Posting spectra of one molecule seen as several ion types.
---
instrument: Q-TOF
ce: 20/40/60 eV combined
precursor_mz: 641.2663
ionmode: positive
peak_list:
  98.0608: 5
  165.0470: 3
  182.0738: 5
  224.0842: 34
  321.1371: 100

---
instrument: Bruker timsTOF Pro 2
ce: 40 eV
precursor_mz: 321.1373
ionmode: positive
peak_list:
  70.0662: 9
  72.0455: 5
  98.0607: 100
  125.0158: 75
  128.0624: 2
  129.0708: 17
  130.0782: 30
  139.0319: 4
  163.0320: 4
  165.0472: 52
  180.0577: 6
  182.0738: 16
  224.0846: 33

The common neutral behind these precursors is 320.1295 from 641.2663 as [2M+H]+, 320.1300 from 321.1373 as [M+H]+.
Formula: C17H21ClN2O2
Fragments: from the [M+H]+ precursor, 224.0846 C12H15ClNO+, 165.0472 C10H10Cl+, 130.0782 C10H10+, 125.0158 C7H6Cl+, 98.0607 C5H8NO+
Smiles: O=C1CCCC(CC(=O)N2CC(Cc3ccccc3Cl)C2)N1
Name: 6-(2-{3-[(2-chlorophenyl)methyl]azetidin-1-yl}-2-oxoethyl)piperidin-2-one
